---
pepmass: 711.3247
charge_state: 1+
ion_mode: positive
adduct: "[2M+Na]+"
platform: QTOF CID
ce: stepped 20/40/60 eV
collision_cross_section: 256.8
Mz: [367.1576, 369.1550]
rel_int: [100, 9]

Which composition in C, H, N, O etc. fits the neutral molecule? C18H24N4OS.
